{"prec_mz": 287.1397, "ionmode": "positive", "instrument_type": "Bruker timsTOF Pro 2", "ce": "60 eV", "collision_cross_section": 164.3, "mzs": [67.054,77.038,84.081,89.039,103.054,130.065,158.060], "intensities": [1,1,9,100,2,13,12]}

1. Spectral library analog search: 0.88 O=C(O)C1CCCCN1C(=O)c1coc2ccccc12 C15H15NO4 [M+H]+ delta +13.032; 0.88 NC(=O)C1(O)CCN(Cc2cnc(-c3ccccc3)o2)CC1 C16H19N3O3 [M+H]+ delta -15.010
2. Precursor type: [M+H]+
3. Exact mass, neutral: 286.1317
4. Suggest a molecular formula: C16H18N2O3
5. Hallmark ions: 84.081 = tetrahydropyridinium (piperidine type)
6. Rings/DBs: 9
7. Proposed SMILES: Cn1c(C(=O)N2CCCC(C(=O)O)C2)cc2ccccc21
